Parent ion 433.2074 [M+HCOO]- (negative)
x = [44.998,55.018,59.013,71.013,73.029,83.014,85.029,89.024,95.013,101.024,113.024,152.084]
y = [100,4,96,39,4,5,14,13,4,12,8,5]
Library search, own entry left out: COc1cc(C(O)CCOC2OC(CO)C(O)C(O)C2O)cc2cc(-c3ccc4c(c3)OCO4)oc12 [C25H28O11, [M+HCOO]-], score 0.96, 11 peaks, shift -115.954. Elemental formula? C19H32O8. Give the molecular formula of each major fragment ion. 71.013 C3H3O2-; 59.013 C2H3O2-; 44.998 CHO2-. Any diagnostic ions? 113.024 = hexuronic-acid or hexose ring fragment, 59.013 = acetate or sugar cross-ring ion. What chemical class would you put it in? Fatty Acyls / Fatty acyl glycosides. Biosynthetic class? Terpenoids / Apocarotenoids. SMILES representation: CC1=CC(=O)CC(C)(C)C1(O)CCC(C)OC1OC(CO)C(O)C(O)C1O. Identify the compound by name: icariside B5. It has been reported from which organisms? Sarcandra glabra, Camellia sinensis. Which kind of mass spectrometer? Orbitrap ID-X. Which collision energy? NCE 60%.
